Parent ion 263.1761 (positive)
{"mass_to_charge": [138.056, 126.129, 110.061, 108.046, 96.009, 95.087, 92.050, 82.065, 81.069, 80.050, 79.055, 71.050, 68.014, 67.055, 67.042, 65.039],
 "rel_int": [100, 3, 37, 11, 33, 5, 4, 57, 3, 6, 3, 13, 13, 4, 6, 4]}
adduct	[M+H]+
candidate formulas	C8H22N8S (0.0 ppm), C15H22N2O2 (+2.7 ppm), C13H27O3P (-3.7 ppm); 7 CHNOPSFCl formulas within 10 ppm
formula	C15H22N2O2
precursor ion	C15H23N2O2+
smiles	CC(C)c1ocnc1C(=O)N1CC2CCCCC2C1
name	2-[5-(propan-2-yl)-1,3-oxazole-4-carbonyl]-octahydro-1H-isoindole
instrument	Bruker timsTOF Pro 2
collision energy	60 eV
ccs	162.0
